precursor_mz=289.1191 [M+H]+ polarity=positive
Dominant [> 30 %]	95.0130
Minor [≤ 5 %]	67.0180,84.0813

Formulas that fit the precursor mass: C7H18ClFN6O3 (+1.8 ppm), C15H16N2O4 (+2.8 ppm), C15H16F4O (-6.6 ppm), C11H22ClFO5 (-7.5 ppm); 38 CHNOPSFCl formulas within 10 ppm
Which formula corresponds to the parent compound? C15H16N2O4
What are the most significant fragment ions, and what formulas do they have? 95.0130 C5H3O2+
Proposed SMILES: O=C(NC1CCN(C(=O)c2ccoc2)CC1)c1ccoc1
MS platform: Bruker timsTOF Pro 2
CE: 40 eV
Collision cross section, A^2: 164.5
